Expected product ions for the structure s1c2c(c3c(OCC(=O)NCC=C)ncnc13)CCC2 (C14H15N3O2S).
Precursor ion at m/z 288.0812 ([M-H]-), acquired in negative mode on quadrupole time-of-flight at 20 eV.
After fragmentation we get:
# Large [> 30 %]
205.045 [C10H9N2OS-], 171.058
# Small [≤ 5 %]
191.028 [C9H7N2OS-]
